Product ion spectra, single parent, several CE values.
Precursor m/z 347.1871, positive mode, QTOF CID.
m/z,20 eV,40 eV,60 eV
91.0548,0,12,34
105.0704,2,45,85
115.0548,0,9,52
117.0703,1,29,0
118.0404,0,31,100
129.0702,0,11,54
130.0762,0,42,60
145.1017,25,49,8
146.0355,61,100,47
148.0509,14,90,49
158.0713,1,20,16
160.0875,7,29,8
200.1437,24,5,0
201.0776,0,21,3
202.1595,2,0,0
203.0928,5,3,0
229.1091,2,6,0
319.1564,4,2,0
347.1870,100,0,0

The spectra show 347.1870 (C21H23N4O+) as the strongest signal at low energy, with 118.0404 (C6H4N3+) taking its place at high energy.
{"adduct": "[M+H]+", "formula": "C21H22N4O", "smiles": "Cc1ccccc1C1CC(N(C(=O)c2cnc3[nH]ncc3c2)C2CC2)C1", "name": "N-cyclopropyl-N-[3-(2-methylphenyl)cyclobutyl]-1H-pyrazolo[3,4-b]pyridine-5-carboxamide"}
